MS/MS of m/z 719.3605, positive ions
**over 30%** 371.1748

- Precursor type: [2M+Na]+
- Which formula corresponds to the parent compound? C19H25FN2O3
- Which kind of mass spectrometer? Bruker timsTOF Pro 2
- Which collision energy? 20 eV
- Collision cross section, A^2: 250.4
